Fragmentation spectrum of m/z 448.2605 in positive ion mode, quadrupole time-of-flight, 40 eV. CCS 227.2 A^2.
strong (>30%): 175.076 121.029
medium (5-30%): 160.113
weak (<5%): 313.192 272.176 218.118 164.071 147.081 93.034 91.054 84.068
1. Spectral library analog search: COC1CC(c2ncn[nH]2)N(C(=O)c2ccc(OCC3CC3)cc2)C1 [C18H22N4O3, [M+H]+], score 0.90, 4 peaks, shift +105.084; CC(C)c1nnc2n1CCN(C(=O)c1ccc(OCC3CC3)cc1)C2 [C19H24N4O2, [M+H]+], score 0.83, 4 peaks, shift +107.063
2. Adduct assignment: [M+H]+
3. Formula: C27H33N3O3
4. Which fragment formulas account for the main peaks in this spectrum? 175.076 C11H11O2+; 160.113 C11H14N+; 121.029 C7H5O2+
5. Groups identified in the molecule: amide, lactam, tertiary amine, benzene ring, piperazine
6. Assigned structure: O=C(c1ccc(OCC2CC2)cc1)N1CCN(C2CCCN(Cc3ccccc3)C2=O)CC1
